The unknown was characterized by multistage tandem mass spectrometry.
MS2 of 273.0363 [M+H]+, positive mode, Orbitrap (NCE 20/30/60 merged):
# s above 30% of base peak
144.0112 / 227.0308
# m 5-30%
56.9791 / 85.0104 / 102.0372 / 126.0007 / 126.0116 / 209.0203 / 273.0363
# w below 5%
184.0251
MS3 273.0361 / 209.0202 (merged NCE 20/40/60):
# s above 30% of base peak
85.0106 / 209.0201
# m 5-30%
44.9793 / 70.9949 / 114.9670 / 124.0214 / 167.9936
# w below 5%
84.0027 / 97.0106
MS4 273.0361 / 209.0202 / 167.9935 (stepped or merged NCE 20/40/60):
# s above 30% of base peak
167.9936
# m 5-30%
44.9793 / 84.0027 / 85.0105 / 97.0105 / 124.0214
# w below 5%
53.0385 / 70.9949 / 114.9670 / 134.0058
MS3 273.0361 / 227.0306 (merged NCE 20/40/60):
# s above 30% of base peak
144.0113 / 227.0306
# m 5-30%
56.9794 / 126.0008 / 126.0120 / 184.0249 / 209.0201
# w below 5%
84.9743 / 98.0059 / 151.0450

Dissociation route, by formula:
C10H13N2O3S2+, minus CH4O3 gives C9H9N2S2+, minus C2H3N gives C7H6NS2+
C10H13N2O3S2+, minus CH2O2 gives C9H11N2OS2+
Formula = C10H12N2O3S2
Smiles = Cc1nc(C(=O)NC2(C(=O)O)CCSC2)cs1
Name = 3-(2-Methylthiazole-4-carboxamido)tetrahydrothiophene-3-carboxylic acid
